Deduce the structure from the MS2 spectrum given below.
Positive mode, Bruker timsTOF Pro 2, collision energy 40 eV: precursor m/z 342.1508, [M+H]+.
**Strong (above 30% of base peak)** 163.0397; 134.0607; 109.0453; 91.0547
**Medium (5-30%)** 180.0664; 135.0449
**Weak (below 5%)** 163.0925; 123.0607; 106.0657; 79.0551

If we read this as [M+H]+, the neutral should be 342.1508 - 1.0073 = 341.1435 Da.
formula_candidates=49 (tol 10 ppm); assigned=C20H20FNO3; error=+2.4 ppm; rdbe=11
Can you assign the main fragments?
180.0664 C9H10NO3+, loss of C11H11F
163.0925 C11H12F+, loss of C9H9NO3
163.0397 C9H7O3+, loss of C11H14FN
109.0453 C7H6F+, loss of C13H15NO3; fluorobenzyl
91.0547 C7H7+, loss of C13H14FNO3; benzyl/tropylium
Conclusion: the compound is O=C(O)Cc1cccc(C(=O)NC2(Cc3cccc(F)c3)CCC2)c1, formula C20H20FNO3.
